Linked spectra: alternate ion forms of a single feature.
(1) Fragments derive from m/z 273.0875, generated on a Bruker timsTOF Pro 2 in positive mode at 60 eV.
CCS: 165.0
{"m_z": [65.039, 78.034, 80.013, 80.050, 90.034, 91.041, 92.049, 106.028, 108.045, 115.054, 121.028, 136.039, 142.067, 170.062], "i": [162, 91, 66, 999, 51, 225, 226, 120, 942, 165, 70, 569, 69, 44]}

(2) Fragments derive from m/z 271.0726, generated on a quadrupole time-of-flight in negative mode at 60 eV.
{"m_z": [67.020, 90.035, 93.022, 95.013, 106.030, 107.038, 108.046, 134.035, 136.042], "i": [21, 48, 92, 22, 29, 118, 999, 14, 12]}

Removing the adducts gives 272.0802 from 273.0875 as [M+H]+, 272.0799 from 271.0726 as [M-H]-.
Give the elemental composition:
C14H12N2O4
Formula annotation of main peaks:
from the [M+H]+ precursor, 136.039 C7H6NO2+; 108.045 C6H6NO+; 92.049 C6H6N+; 91.041 C6H5N+; 80.050 C5H6N+
Which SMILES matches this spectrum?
c1(=O)cc(C)c(C(=O)Nc2ccc3c(c2)OCO3)c[nH]1
